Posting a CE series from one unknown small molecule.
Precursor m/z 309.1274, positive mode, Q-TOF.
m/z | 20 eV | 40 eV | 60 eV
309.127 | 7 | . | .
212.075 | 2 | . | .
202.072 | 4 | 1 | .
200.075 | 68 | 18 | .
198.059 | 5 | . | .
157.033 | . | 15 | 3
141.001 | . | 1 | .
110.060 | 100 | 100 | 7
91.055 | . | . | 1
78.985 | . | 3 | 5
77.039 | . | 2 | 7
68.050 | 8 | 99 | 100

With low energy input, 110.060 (C6H8NO+) is the prominent product ion; with high energy input, 68.050 (C4H6N+) is.
ADDUCT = [M+H]+
FORMULA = C15H20N2O3S
SMILES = o1nc(C)c(CN(C)CCS(=O)(=O)c2ccccc2)c1C
